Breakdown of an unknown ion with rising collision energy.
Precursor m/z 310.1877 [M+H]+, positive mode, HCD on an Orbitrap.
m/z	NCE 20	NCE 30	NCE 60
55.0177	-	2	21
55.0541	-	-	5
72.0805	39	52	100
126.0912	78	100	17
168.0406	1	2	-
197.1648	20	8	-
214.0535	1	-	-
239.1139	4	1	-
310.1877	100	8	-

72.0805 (C4H10N+) becomes the base peak at high energy, while 310.1877 (C14H24N5O3+) holds that role at low energy.
Identify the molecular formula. C14H23N5O3
What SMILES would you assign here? CC(C)(CNC(=O)CCn1cc([N+](=O)[O-])cn1)N1CCCC1
